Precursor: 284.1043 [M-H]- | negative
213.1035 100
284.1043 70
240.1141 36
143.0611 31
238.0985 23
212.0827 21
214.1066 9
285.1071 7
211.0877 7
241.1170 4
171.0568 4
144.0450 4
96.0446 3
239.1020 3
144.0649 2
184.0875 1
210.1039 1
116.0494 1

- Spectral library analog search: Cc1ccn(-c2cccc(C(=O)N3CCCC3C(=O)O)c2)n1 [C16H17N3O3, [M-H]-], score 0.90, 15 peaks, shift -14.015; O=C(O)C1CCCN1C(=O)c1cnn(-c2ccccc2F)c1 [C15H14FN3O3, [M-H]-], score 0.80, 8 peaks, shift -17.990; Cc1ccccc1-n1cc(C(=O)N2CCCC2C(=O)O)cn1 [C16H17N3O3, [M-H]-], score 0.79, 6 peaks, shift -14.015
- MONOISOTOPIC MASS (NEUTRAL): 285.1113
- Possible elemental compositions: C7H17ClFN7O2 (-0.2 ppm), C15H15N3O3 (+0.8 ppm), C15H15F4N (-8.7 ppm), C10H21FNO5P (-9.0 ppm); 29 CHNOPSFCl formulas within 10 ppm
- Based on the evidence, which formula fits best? C15H15N3O3
- Assign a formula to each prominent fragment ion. 240.1141 C14H14N3O-; 238.0985 C14H12N3O-; 213.1035 C13H13N2O-; 212.0827 C12H10N3O-; 143.0611 C9H7N2-
- What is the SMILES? O=C(O)C1CCCN1C(=O)c1cccc(-n2cccn2)c1
- Which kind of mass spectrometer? Bruker timsTOF Pro 2
- Which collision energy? 20 eV
- Collision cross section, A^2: 165.7
